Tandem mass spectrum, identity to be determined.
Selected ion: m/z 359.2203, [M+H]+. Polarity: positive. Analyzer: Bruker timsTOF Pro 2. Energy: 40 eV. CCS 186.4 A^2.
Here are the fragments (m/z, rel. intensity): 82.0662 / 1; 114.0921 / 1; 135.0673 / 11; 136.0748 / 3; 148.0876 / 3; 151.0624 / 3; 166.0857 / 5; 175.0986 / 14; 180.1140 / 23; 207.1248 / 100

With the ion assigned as [M+H]+, the free molecule has mass 359.2203 - 1.0073 = 358.2130.
Candidates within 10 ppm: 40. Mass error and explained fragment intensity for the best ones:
C15H27FN6O3 +0.4 ppm, 100%
C18H26N6O2 +3.6 ppm, 100%
C13H27ClN10 +6.0 ppm, 91%
Parsimony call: C18H26N6O2 (+3.6 ppm, RDBE 9) beats C15H27FN6O3, which covers the fragments equally but needs more heteroatom kinds.
The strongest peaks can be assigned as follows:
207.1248 C10H15N4O+, loss of C8H12N2O
180.1140 C9H14N3O+, loss of C9H13N3O
175.0986 C9H11N4+, loss of C9H16N2O2
148.0876 C8H10N3+, loss of C10H17N3O2
135.0673 C6H7N4+, loss of C12H20N2O2
In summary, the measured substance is COc1cc(C(C)NCC2CC(OC)CN2c2cc(N)ncn2)ccn1, of composition C18H26N6O2.
